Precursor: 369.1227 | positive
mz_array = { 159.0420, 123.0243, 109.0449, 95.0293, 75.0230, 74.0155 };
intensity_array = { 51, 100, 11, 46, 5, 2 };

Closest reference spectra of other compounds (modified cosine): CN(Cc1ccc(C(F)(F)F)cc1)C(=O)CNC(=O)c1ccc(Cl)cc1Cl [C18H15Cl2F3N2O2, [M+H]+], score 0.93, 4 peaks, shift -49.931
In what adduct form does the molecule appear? [M+H]+
State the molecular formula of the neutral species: C18H16F4N2O2
Functional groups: amide, benzene ring, trifluoromethyl, aryl fluoride
Suggested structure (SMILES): CN(Cc1ccc(C(F)(F)F)cc1)C(=O)CNC(=O)c1ccc(F)cc1
Instrument: Bruker timsTOF Pro 2
Energy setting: 60 eV
CCS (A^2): 180.1
